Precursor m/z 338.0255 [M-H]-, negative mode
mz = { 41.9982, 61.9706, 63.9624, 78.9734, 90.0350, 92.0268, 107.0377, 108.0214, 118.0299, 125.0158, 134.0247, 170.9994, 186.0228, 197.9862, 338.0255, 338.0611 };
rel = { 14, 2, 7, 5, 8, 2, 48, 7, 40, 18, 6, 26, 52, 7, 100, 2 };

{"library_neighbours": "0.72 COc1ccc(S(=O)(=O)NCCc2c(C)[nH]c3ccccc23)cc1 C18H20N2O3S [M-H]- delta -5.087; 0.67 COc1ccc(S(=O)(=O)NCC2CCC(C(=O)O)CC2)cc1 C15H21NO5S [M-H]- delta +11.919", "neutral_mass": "339.0332", "candidate_formulas": "C15H14ClNO4S (-1.3 ppm), C12H12ClF2NO6 (+1.9 ppm), C8H14ClN7O2S2 (-3.3 ppm); 55 CHNOPSFCl formulas within 5 ppm", "formula": "C15H14ClNO4S", "fragments": "186.0228 C7H8NO3S-; 170.9994 C6H5NO3S-; 125.0158 C7H6Cl-", "diagnostic_ions": "41.9982 = cyanate", "rdbe": "9", "smiles": "COc1ccc(S(=O)(=O)NC(=O)Cc2ccc(Cl)cc2)cc1", "instrument": "Orbitrap ID-X, MSn scans merged into one pseudo-MS2", "collision_energy": "stepped or merged NCE 20/40/45/60"}
